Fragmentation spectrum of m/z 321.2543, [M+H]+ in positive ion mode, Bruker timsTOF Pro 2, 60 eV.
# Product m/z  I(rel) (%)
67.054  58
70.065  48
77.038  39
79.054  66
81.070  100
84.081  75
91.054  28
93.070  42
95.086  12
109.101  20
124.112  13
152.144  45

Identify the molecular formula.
C19H32N2O2
Structure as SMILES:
O=C(NCC1CC2CCC1C2)N1CCC(O)C(C2CCCC2)C1
Name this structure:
rac-(3R,4R)-N-({bicyclo[2.2.1]heptan-2-yl}methyl)-3-cyclopentyl-4-hydroxypiperidine-1-carboxamide
